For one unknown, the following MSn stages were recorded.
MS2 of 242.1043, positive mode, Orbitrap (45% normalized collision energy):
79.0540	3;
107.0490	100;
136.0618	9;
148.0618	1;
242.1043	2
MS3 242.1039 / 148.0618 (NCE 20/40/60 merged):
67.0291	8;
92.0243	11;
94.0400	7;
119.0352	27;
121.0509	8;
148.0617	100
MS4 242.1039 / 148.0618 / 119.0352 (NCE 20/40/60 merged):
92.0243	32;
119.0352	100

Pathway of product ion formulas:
C12H12N5O+, minus C6H6O gives C6H6N5+, minus CH3N gives C5H3N4+
{"adduct": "[M+H]+", "formula": "C12H11N5O", "smiles": "Oc1cccc(CNc2ncnc3nc[nH]c23)c1"}
